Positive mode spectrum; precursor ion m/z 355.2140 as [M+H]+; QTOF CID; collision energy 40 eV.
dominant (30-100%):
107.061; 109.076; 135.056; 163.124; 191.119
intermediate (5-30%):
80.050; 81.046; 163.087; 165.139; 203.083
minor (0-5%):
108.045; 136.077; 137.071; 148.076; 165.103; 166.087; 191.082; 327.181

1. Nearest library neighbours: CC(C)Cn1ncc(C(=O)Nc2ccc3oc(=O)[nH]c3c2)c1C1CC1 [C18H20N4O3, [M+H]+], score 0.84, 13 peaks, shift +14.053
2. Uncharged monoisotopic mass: 354.2056
3. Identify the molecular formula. C20H26N4O2
4. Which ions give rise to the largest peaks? 191.119 C11H15N2O+; 135.056 C7H7N2O+; 109.076 C6H9N2+
5. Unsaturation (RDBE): 10
6. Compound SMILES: CC(C)Cn1ncc(C(=O)Nc2ccc3c(c2)N(C)CCO3)c1C1CC1
